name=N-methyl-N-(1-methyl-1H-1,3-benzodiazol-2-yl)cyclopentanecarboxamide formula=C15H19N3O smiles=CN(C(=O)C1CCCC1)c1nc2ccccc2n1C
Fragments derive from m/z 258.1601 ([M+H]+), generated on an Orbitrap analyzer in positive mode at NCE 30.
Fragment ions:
small peaks (0-5%): 258.160 [C15H20N3O+]; 190.109; 97.065 [C6H9O+] | mid-size peaks (5-30%): 42.034 [C2H4N+] | big peaks (30-100%): 162.102 [C9H12N3+]; 110.096 [C7H12N+]; 69.070 [C5H9+]
